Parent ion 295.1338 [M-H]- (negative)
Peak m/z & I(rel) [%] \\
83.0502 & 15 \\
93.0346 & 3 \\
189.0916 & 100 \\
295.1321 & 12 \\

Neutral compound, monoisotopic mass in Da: 296.1412. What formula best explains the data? C19H20O3. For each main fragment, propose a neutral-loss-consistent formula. 189.0916 C12H13O2-, 83.0502 C5H7O-. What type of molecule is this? Linear diarylheptanoids. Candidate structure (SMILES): O=C(C=CCCc1ccc(O)cc1)CCc1ccc(O)cc1. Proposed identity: Platyphyllenone. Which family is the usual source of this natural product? Betulaceae. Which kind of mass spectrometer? Orbitrap ID-X. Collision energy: 20% (normalized).
